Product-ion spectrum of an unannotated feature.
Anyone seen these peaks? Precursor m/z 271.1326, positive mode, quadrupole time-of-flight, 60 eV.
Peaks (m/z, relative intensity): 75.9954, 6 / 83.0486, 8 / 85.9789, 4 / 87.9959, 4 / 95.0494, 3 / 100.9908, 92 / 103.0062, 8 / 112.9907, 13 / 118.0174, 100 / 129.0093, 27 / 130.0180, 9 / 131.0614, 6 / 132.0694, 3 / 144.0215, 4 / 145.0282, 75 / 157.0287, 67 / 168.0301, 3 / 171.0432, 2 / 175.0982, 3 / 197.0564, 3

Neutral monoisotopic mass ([M+H]+): 271.1326 - 1.0073 = 270.1253 Da
The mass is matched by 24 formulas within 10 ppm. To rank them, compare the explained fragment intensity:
C12H19ClN4O +2.2 ppm, 98%
C10H18N6OS -3.5 ppm, 92%
C13H14N6O +8.9 ppm, 74%
Fragments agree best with C12H19ClN4O, which has 5 rings plus double bonds and a +2.2 ppm error.
Taking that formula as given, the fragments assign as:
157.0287 C5H6ClN4+, loss of C7H14O
145.0282 C4H6ClN4+, loss of C8H14O
130.0180 C4H5ClN3+, loss of C8H15NO
112.9907 C4H2ClN2+, loss of C8H18N2O
83.0486 C5H7O+, loss of C7H13ClN4
Fragment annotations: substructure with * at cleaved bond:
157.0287 *CNc1ncnc(N)c1Cl
145.0282 *Nc1ncnc(N)c1Cl
130.0180 *c1ncnc(N)c1Cl
112.9907 *c1ncnc(*)c1Cl
Verdict: CC(C)C1OCCC1CNc1ncnc(N)c1Cl (formula C12H19ClN4O).
Stereo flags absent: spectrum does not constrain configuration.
